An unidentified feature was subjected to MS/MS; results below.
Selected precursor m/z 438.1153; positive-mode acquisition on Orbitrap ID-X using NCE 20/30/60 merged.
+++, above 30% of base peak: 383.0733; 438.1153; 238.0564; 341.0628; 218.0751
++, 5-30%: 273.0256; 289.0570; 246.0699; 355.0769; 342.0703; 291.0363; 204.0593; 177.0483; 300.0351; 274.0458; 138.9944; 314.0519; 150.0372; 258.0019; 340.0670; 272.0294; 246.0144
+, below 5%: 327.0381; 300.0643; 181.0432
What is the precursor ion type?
[M+H]+
What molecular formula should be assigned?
C22H20ClN5OS
Connectivity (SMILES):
c12nnc(C)n1-c1sc(C)c(C)c1C(c1ccc(Cl)cc1)=NC2CC(=O)NCC#C
Compound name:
(+)-JQ1 PA
